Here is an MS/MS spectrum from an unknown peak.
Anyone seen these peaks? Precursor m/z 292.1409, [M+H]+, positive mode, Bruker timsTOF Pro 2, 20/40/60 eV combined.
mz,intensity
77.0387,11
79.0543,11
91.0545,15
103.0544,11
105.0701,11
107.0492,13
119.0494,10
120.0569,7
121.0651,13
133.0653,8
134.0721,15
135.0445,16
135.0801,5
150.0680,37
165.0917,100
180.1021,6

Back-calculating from [M+H]+, 292.1409 - 1.0073 yields a neutral mass of 291.1336 Da.
We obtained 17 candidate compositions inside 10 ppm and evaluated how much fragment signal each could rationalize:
C13H17N5O3 +1.7 ppm, 100%
C10H18FN5O4 -2.3 ppm, 85%
C8H18ClN9O +4.6 ppm, 88%
Final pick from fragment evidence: C13H17N5O3, at +1.7 ppm, RDBE 8.
Assigned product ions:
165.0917 C10H13O2+, loss of C3H5N5O
135.0445 C8H7O2+, loss of C5H11N5O
121.0651 C8H9O+, loss of C5H9N5O2; methoxybenzyl
107.0492 C7H7O+, loss of C6H11N5O2; hydroxybenzyl
91.0545 C7H7+, loss of C6H11N5O3; benzyl/tropylium
Which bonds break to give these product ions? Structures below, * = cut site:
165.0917 *CCc1ccc(OC)c(OC)c1
135.0445 *c1ccc(OC)c(OC)c1
We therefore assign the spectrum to COc1ccc(CCNC(=O)Cn2cnnn2)cc1OC, a compound of formula C13H17N5O3.
